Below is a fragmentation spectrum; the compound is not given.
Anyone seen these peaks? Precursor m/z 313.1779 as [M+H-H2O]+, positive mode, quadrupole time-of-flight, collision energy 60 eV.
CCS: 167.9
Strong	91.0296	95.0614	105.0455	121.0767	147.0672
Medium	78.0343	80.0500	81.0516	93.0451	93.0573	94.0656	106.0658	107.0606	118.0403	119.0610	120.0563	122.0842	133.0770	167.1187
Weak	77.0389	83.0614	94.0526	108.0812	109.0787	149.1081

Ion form [M+H-H2O]+; neutral M computed as 313.1779 + 17.0033 = 330.1812.
The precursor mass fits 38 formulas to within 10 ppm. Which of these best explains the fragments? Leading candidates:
C13H23FN6O3 -1.1 ppm, 98%
C16H22N6O2 +2.3 ppm, 98%
C14H27N4O3P -2.7 ppm, 99%
Tie-break: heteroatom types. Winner C16H22N6O2 (+2.3 ppm, RDBE 9); runner-up C14H27N4O3P needs more element kinds.
Breaking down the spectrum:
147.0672 C7H7N4+, loss of C9H14N2O
122.0842 C7H10N2+, loss of C9H11N4O
121.0767 C7H9N2+, loss of C9H12N4O
120.0563 C6H6N3+, loss of C10H15N3O
118.0403 C6H4N3+, loss of C10H17N3O
105.0455 C6H5N2+, loss of C10H16N4O
95.0614 C5H7N2+, loss of C11H14N4O
94.0656 C6H8N+, loss of C10H13N5O
91.0296 C5H3N2+, loss of C11H18N4O
Structural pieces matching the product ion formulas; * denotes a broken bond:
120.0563 *CC(*)Nc1ccncn1
118.0403 *CC(*)Nc1ccncn1
95.0614 *n1nc(C)cc1C
What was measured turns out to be c1nccc(NC2COCCC2NC(=O)Cn2nc(C)cc2C)n1, i.e. C16H22N6O2.
